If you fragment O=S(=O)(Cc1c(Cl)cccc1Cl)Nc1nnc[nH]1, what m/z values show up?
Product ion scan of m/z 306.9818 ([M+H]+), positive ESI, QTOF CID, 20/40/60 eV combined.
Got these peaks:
89.0393	47 <C7H5+>
97.0515	32
98.9998	24
123.0001	122 <C7H4Cl+>
124.0075	53 <C7H5Cl+>
131.0028	82 <C2H3N4OS+>
132.9613	25
158.9768	999 <C7H5Cl2+>
207.0433	35
243.0204	196
